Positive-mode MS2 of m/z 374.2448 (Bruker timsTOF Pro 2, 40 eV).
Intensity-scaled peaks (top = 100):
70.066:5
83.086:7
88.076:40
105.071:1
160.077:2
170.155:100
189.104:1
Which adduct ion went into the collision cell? [M+H]+
Uncharged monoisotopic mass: 373.2365
Which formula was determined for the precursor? C21H32N3O3+
Fragment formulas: 170.155 C10H20NO+; 88.076 C4H10NO+; 83.086 C6H11+
Determine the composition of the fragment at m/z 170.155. C10H20NO+
Determine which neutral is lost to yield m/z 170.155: C11H12N2O2
Which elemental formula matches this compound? C21H31N3O3
Rings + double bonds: 8
Substructures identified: alcohol, tertiary amine, benzene ring
Output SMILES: Cc1cc(C)cc(OCc2noc(CN(CC(C)O)C3CCCCC3)n2)c1
Which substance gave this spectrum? 1-[cyclohexyl({3-[(3,5-dimethylphenoxy)methyl]-1,2,4-oxadiazol-5-yl}methyl)amino]propan-2-ol
